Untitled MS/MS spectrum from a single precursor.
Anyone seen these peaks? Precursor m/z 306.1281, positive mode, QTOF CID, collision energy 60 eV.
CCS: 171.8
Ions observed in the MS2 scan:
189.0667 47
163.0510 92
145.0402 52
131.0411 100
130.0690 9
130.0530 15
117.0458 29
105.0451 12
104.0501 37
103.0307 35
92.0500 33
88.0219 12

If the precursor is [M+H]+, then M = 306.1281 - 1.0073 = 305.1208 Da.
Formula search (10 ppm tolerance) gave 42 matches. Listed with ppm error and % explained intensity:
C10H14F3N7O -1.2 ppm, 75%
C13H24NO3PS -2.1 ppm, 83%
C14H24ClNO2S -2.6 ppm, 76%
C15H19N3O2S +3.4 ppm, 100%
C8H16FN9OS +8.4 ppm, 89%
Highest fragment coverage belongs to C15H19N3O2S, which deviates by +3.4 ppm and has RDBE 8.
Assigned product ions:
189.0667 C10H9N2O2+, loss of C5H11NS
163.0510 C8H7N2O2+, loss of C7H13NS
145.0402 C8H5N2O+, loss of C7H15NOS
130.0690 C6H12NS+, loss of C9H8N2O2
130.0530 C8H6N2+, loss of C7H14NO2S
117.0458 C7H5N2+, loss of C8H15NO2S
88.0219 C3H6NS+, loss of C12H14N2O2
The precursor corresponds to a C15H19N3O2S species with structure C1C(C)SCCN1Cc1cn2cccc(C(=O)OC)c2n1.
